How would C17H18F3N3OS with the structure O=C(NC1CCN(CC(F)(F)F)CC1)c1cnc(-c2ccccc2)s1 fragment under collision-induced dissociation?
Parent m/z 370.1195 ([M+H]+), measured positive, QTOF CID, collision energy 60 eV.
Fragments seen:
strong (>30%): 160.022
medium (5-30%): 116.050 133.011 162.038 [C9H8NS+]
weak (<5%): 110.022 [C3H3F3N+] 138.053 [C5H7F3N+] 166.085 [C7H11F3N+] 188.017 [C10H6NOS+]
CCS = 186.5
